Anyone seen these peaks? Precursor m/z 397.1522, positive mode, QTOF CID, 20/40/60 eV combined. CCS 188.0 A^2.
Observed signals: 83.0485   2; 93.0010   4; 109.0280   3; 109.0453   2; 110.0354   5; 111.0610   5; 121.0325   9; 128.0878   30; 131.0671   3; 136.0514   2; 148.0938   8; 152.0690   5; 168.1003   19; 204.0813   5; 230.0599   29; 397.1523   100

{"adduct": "[M+H]+", "formula": "C15H23F3N4O3S", "groups": "urea; pyrrolidine; pyrazole; trifluoromethyl", "smiles": "CCS(=O)(=O)CCn1ccc(NC(=O)N2CCC(C(F)(F)F)C2(C)C)n1"}
